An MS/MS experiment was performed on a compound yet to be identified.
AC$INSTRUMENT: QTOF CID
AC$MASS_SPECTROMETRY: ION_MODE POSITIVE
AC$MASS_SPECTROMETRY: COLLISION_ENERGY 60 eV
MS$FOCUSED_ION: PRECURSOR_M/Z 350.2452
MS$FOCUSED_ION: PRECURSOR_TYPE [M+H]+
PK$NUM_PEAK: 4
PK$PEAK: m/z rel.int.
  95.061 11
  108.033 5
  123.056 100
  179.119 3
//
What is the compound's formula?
C19H31N3O3
SMILES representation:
CC(C)C1C(C(=O)OC)CCN1C(=O)c1cnn(CC(C)C)c1CC
